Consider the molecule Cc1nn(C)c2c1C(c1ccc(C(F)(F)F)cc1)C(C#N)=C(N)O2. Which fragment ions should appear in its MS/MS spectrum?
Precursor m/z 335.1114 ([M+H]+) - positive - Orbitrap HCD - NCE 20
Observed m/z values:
201.102	3
269.090	85
270.097	57
335.111	100
